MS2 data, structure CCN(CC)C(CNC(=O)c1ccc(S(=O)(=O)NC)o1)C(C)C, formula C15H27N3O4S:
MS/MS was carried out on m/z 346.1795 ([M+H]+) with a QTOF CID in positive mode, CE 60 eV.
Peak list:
m/z,height,Ion
68.049,999,C4H6N+
78.001,600,CH4NOS+
96.045,578,C5H6NO+
98.024,414,
111.008,345,
124.039,672,C6H6NO2+
173.986,254,C5H4NO4S+
188.002,897,C6H6NO4S+
CCS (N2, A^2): 187.2
